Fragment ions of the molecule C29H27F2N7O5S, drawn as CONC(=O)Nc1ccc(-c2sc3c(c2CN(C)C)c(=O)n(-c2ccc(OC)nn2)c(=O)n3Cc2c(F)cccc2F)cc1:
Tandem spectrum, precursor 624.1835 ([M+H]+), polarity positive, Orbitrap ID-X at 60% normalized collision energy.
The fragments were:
s, 30-100% | 152.046
m, 5-30% | 127.035,227.028
